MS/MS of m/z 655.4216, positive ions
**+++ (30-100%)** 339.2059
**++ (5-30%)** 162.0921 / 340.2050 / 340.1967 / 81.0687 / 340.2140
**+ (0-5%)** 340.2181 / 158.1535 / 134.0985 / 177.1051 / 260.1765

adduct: [2M+Na]+
neutral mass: 316.2151
formula: C19H28N2O2
precursor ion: C38H56N4NaO4+
smiles: CC(CCO)C1(CNC(=O)NC2Cc3ccccc3C2)CCC1
instrument: Bruker timsTOF Pro 2
collision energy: 60 eV
ccs: 255.1
